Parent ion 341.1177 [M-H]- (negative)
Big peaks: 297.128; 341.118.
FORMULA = C15H22N2O5S
FRAGMENTS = 297.128 C14H21N2O3S-
RDBE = 6
GROUPS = carboxylic acid, methoxy, tertiary amine, sulfonamide, benzene ring
SMILES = COc1ccc(S(=O)(=O)N2CCCN(CC(=O)O)CC2)cc1C
INSTRUMENT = Orbitrap ID-X
COLLISION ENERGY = NCE 20%
